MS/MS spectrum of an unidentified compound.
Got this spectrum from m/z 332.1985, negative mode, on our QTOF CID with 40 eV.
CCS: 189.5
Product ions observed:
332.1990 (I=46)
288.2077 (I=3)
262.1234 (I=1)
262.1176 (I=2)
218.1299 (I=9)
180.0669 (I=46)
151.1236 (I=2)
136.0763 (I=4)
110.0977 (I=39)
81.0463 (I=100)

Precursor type [M-H]-; M(neutral) = 332.1985 + 1.0073 = 333.2058 Da.
Considering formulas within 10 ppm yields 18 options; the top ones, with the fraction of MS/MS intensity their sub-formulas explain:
C11H27N9OS -0.5 ppm, 93%
C18H27N3O3 +1.6 ppm, 99%
C13H28ClN7O +4.2 ppm, 93%
C12H28N7O2P +4.7 ppm, 95%
C11H24FN9O2 +6.2 ppm, 98%
Parsimony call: C18H27N3O3 (+1.6 ppm, RDBE 7) beats C11H24FN9O2, which covers the fragments equally but needs more heteroatom kinds.
The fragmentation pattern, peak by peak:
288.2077 C17H26N3O-, loss of carbon dioxide (CO2)
218.1299 C12H16N3O-, loss of C6H10O2
180.0669 C9H10NO3-, loss of C9H16N2
136.0763 C8H10NO-, loss of C10H16N2O2
110.0977 C7H12N-, loss of C11H14N2O3
81.0463 C4H5N2-, loss of C14H21NO3
Candidate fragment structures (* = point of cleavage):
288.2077 *C12CCC(CC1NC(=O)c1cc(C)nn1C(CC)CC)C2
218.1299 *n1nc(C)cc1C(=O)NC1CC2CCC1(*)C2
180.0669 *C(=O)NC1CC2CCC1(C(=O)O)C2
110.0977 *NC1CC2CCC1(*)C2
The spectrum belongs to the C18H27N3O3 compound CCC(CC)n1nc(C)cc1C(=O)NC1CC2CCC1(C(=O)O)C2.
WARNING: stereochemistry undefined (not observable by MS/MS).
